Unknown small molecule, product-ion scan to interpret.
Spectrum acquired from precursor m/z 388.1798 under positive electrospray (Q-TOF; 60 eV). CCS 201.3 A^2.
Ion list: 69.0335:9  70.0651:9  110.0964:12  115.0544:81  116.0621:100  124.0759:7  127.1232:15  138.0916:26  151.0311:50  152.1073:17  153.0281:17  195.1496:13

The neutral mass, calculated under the [M+H]+ assumption, is 388.1798 - 1.0073 = 387.1725 Da.
For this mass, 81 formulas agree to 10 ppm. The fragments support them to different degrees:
C18H27ClFN3O3 +0.1 ppm, 95%
C17H27FN3O4P +0.5 ppm, 95%
C19H31ClNO3P -1.3 ppm, 87%
C21H26ClN3O2 +3.0 ppm, 95%
C20H26N3O3P +3.5 ppm, 95%
Tied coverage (C21H26ClN3O2 / C20H26N3O3P). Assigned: C21H26ClN3O2 | +3.0 ppm | RDBE 10
Key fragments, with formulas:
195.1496 C11H19N2O+, loss of C10H8ClNO
152.1073 C9H14NO+, loss of C12H13ClN2O
138.0916 C8H12NO+, loss of C13H15ClN2O
127.1232 C7H15N2+, loss of C14H12ClNO2
124.0759 C7H10NO+, loss of C14H17ClN2O
110.0964 C7H12N+, loss of C14H15ClN2O2
70.0651 C4H8N+, loss of C17H19ClN2O2
69.0335 C4H5O+, loss of C17H22ClN3O
Possible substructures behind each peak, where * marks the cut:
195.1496 *C(C)N1CCC(NC(=O)C2CC2)CC1
152.1073 *CCC(CC*)NC(=O)C1CC1
127.1232 *NC1CCN(C(*)C)CC1
110.0964 *C1CCN(C(*)C)CC1
Structure: N1(C(C)c2nc(C)c(-c3ccc(Cl)cc3)o2)CCC(NC(=O)C2CC2)CC1 (C21H26ClN3O2).
